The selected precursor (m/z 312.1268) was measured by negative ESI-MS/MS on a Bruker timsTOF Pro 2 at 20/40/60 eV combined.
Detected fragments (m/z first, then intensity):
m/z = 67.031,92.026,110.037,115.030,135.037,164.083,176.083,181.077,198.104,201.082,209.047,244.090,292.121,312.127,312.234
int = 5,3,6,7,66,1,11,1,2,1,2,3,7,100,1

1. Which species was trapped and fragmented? [M-H]-
2. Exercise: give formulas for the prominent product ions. 176.083 C9H10N3O-, 135.037 C7H4FN2-, 115.030 C7H3N2-
3. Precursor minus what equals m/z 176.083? C7H5FN2
4. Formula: C16H16FN5O
5. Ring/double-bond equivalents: 11
6. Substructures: amide, aniline nitrogen, nitrile, benzene ring, piperidine, pyrazole, aryl fluoride
7. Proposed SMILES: N#Cc1ccc(N2CCCC(NC(=O)c3cc[nH]n3)C2)c(F)c1
